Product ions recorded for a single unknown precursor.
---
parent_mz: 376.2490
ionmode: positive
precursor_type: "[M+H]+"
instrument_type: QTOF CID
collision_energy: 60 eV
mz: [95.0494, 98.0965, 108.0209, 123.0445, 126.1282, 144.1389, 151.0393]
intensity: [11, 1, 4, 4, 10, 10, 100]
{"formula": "C22H33NO4", "smiles": "CCCC1(CO)CCN(C(=O)c2ccc(OC)cc2OC2CCCCC2)C1"}
